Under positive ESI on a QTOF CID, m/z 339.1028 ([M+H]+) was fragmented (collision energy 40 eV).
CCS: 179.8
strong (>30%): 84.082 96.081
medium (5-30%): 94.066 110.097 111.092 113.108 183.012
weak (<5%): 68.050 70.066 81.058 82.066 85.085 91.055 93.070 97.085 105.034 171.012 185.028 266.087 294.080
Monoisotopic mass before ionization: 338.0946
Which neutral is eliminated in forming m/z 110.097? C8H5ClFN3O2
Formula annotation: C15H16ClFN4O2
Sum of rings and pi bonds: 9
Structure, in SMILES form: NC1CCCCN(Cc2nc(-c3cccc(Cl)c3F)no2)C1=O
